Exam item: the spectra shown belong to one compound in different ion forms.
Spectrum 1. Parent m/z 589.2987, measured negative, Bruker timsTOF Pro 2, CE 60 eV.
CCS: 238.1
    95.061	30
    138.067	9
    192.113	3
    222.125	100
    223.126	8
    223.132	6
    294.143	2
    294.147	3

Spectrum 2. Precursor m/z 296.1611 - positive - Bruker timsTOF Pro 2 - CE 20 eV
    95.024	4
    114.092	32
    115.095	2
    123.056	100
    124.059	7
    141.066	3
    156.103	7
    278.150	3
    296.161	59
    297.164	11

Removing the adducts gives 295.1530 from 589.2987 as [2M-H]-, 295.1538 from 296.1611 as [M+H]+.
Q: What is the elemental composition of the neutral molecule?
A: C14H21N3O4
Q: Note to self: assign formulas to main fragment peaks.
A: from the [M+H]+ precursor, 278.150 C14H20N3O3+, 156.103 C8H14NO2+, 123.056 C6H7N2O+, 114.092 C6H12NO+, 95.024 C4H3N2O+
Q: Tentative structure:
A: CCn1cc(C(=O)N(CCC(=O)O)CC2CCCO2)cn1
